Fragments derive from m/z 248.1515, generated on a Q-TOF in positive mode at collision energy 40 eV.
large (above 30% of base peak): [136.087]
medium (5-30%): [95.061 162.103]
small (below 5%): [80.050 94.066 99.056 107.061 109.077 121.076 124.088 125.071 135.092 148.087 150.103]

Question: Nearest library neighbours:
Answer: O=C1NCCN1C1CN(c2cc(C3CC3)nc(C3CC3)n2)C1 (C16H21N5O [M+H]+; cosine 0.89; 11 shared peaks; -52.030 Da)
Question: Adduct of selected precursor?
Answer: [M+H]+
Question: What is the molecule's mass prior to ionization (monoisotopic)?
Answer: 247.1433
Question: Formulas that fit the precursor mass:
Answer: C9H18FN5O2 (-0.9 ppm), C12H17N5O (+3.7 ppm), C11H22ClN3O (-3.7 ppm), C7H17F4N5 (+9.0 ppm); 8 CHNOPSFCl formulas within 10 ppm
Question: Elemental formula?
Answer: C12H17N5O
Question: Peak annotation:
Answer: 162.103 C9H12N3+; 136.087 C7H10N3+; 95.061 C5H7N2+
Question: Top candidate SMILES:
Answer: C1(=O)NCCN1C1CN(c2cc(C)nc(C)n2)C1
